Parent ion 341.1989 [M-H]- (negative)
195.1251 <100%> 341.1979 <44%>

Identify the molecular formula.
C19H26N4O2
Can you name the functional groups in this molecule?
amide; methoxy; benzene ring; piperidine
Give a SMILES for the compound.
COCc1n[nH]c(C2CCCCN2C(=O)Cc2cc(C)ccc2C)n1
Name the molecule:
2-(2,5-dimethylphenyl)-1-{2-[3-(methoxymethyl)-1H-1,2,4-triazol-5-yl]piperidin-1-yl}ethan-1-one
Which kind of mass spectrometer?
Bruker timsTOF Pro 2
Energy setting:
20 eV
Collision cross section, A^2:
188.9
